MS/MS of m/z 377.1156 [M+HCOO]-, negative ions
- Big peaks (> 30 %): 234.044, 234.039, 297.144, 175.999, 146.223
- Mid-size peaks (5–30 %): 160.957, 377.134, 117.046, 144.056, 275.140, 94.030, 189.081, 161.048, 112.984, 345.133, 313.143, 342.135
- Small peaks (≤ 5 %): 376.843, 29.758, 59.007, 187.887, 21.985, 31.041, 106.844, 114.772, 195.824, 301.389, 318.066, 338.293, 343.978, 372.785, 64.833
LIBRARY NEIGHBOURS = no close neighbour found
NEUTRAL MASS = 332.1152
FORMULA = C15H17ClN6O
FRAGMENTS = 234.044 C11H9ClN3O-, 144.056 C8H6N3-, 117.046 C7H5N2-
SMILES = Cn1cnnc1CC1(O)CCCN(c2ncc(C#N)cc2Cl)C1
INSTRUMENT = Bruker timsTOF Pro 2
COLLISION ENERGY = 20/40/60 eV combined
CCS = 184.2
